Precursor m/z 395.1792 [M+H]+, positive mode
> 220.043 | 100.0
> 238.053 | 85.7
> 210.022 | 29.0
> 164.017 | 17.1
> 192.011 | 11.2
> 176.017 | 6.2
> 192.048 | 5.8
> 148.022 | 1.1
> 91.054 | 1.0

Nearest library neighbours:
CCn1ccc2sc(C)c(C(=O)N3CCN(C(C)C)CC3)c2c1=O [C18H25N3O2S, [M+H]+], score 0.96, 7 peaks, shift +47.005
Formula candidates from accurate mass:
C23H26N2O2S (+1.1 ppm), C18H21F3N6O (-2.5 ppm), C13H27FN8OS2 (-3.6 ppm); 55 CHNOPSFCl formulas within 5 ppm
Give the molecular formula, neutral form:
C23H26N2O2S
Which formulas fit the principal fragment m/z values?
220.043 C11H10NO2S+; 192.048 C10H10NOS+; 192.011 C9H6NO2S+; 176.017 C9H6NOS+; 164.017 C8H6NOS+
Which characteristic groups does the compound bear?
amide, benzene ring, pyridine, piperidine, thiophene
Connectivity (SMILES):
CCn1ccc2sc(C)c(C(=O)N3CCC(Cc4ccccc4)CC3)c2c1=O
What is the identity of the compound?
3-(4-BENZYLPIPERIDINE-1-CARBONYL)-5-ETHYL-2-METHYL-4H,5H-THIENO[3,2-C]PYRIDIN-4-ONE
Which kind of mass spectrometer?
Orbitrap ID-X
Collision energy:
NCE 60
